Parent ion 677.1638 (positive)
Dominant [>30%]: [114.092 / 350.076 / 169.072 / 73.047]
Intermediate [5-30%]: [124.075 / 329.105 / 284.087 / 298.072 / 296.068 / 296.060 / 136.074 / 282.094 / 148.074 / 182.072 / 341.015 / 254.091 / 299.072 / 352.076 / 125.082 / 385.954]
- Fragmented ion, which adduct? [2M+Na]+
- Determine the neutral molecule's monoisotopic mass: 327.0874
- Anyone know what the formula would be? C15H18ClNO5
- Annotated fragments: 350.076 C15H18ClNNaO5+, 284.087 C14H15NNaO4+, 182.072 C10H13ClN+, 148.074 C7H11NNaO+, 136.074 C6H11NNaO+, 125.082 C5H12NNaO+, 124.075 C7H10NO+, 114.092 C6H12NO+
- Top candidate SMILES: COCC1(C(=O)O)CCCN1C(=O)COc1ccccc1Cl
- What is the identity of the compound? 1-[2-(2-chlorophenoxy)acetyl]-2-(methoxymethyl)pyrrolidine-2-carboxylic acid
- Which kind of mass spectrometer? Bruker timsTOF Pro 2
- Energy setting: 60 eV
- CCS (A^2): 247.1
